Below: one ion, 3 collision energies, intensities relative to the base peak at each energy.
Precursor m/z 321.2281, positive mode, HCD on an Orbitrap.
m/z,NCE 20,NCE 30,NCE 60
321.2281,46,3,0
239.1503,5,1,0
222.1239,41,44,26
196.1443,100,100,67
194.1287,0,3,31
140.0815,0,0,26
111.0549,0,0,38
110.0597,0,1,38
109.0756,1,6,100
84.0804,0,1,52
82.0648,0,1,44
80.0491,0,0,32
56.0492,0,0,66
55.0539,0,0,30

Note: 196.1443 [C10H18N3O+] is the top peak at low CE, replaced by 109.0756 [C6H9N2+] once the energy is high.
- Which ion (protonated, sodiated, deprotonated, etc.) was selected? [M+H]+
- Assign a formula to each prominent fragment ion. 222.1239 C11H16N3O2+, 196.1443 C10H18N3O+, 194.1287 C10H16N3O+, 111.0549 C5H7N2O+, 110.0597 C6H8NO+, 109.0756 C6H9N2+, 84.0804 C5H10N+, 82.0648 C5H8N+
- Formula: C17H28N4O2
- In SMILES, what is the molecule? CC(C)c1nnc(C2CCN(C(=O)NC3CCCCC3)CC2)o1
